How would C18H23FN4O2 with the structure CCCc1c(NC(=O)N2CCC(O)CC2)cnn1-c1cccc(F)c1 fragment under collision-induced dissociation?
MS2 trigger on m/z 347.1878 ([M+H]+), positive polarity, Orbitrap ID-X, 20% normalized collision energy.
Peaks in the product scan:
Tall (over 30%): 246.1041 [C13H13FN3O+]	102.0913 [C5H12NO+]	347.1878 [C18H24FN4O2+]. Medium (5 to 30%): 84.0807 [C5H10N+]. Short (up to 5%): 128.0706 [C6H10NO2+].
